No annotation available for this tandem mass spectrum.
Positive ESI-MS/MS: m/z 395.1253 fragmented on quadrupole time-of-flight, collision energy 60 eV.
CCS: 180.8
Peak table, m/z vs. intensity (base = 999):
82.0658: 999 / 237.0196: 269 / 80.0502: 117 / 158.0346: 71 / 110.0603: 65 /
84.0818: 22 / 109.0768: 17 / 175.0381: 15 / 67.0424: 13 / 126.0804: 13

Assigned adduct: [M+H]+. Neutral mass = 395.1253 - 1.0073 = 394.1180 Da.
Taking C16H21F3N2O4S from the 181 candidates at 10 ppm (+1.5 ppm error, RDBE 6).
Candidate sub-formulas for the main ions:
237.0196 C9H8F3O2S+, loss of C7H14N2O2
158.0346 C8H5F3+, loss of C8H17N2O4S
110.0603 C6H8NO+, loss of C10H14F3NO3S
82.0658 C5H8N+, loss of C11H14F3NO4S
Fragment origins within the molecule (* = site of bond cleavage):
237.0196 *Cc1cc(C(F)(F)F)cc(S(C)(=O)=O)c1
158.0346 *Cc1cc(*)cc(C(F)(F)F)c1
110.0603 *C(=O)C1CCNCC1*
82.0658 *C1CCNCC1*
The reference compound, c1c(C(F)(F)F)cc(CNC(=O)C2CCNCC2OC)cc1S(C)(=O)=O, has the formula C16H21F3N2O4S.
